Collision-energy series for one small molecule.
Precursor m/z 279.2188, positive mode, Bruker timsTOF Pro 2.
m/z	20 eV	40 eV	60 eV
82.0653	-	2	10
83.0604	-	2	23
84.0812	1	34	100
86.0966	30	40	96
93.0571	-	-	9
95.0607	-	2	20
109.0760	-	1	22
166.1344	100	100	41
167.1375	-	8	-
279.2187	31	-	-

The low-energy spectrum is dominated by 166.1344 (C9H16N3+), the high-energy spectrum by 84.0812 (C5H10N+).
Adduct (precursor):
[M+H]+
Label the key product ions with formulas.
166.1344 C9H16N3+, 109.0760 C6H9N2+, 95.0607 C5H7N2+, 86.0966 C5H12N+, 84.0812 C5H10N+, 83.0604 C4H7N2+
State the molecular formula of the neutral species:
C15H26N4O
Elucidated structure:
CCC(C)C(N)C(=O)N1CCC(c2ccnn2C)CC1
